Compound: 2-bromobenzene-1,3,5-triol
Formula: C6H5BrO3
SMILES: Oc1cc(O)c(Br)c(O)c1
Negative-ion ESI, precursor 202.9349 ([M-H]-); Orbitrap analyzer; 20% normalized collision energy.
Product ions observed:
78.918 98
95.013 6
123.008 41
202.934 100
